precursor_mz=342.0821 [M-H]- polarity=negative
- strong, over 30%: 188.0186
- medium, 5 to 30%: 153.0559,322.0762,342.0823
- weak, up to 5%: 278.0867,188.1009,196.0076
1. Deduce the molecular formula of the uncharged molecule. C15H18FNO5S
2. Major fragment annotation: 322.0762 C15H16NO5S-; 188.0186 C7H7FNO2S-; 153.0559 C8H9O3-
3. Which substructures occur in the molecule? carboxylic acid; amide; sulfone; benzene ring; aryl fluoride
4. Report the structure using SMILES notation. CS(=O)(=O)c1ccc(F)c(NC(=O)CC2(C(=O)O)CCCC2)c1
5. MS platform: Bruker timsTOF Pro 2
6. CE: 20 eV
7. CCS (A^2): 179.4
